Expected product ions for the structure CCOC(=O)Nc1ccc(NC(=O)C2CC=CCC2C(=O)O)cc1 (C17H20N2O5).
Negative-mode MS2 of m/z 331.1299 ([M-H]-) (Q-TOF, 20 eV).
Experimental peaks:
**over 30%** 151.040 [C8H7O3-]	179.083 [C9H11N2O2-]	285.088 [C15H13N2O4-]	287.140 [C16H19N2O3-]	313.119 [C17H17N2O4-]	331.129 [C17H19N2O5-]
**5 to 30%** 107.051 [C7H7O-]	241.099 [C14H13N2O2-]
**up to 5%** 106.054 [C6H6N2-]	133.030 [C8H5O2-]	205.062 [C10H9N2O3-]	267.077 [C15H11N2O3-]	285.125 [C16H17N2O3-]
Collision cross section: 188.2
